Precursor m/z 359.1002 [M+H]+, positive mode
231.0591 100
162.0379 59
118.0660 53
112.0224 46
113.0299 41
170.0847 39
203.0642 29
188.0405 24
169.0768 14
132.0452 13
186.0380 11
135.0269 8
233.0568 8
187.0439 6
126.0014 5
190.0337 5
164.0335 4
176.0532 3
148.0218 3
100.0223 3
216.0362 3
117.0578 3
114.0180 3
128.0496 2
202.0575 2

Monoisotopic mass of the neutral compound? 358.0922
Possible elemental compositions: C17H18N4OS2 (+2.0 ppm), C15H15N6O3P (-3.9 ppm), C18H19N2O2PS (+6.8 ppm); 120 CHNOPSFCl formulas within 10 ppm
Give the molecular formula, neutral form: C17H18N4OS2
Formula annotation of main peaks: 231.0591 C12H11N2OS+, 203.0642 C11H11N2S+, 118.0660 C8H8N+, 113.0299 C5H7NS+, 112.0224 C5H6NS+
Give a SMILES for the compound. Cc1csc(CNc2cccc(C(=O)NC(C)c3nccs3)c2)n1
Common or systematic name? 3-{[(4-methyl-1,3-thiazol-2-yl)methyl]amino}-N-[1-(1,3-thiazol-2-yl)ethyl]benzamide
Which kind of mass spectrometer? Bruker timsTOF Pro 2
Which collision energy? 40 eV
Collision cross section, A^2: 185.2
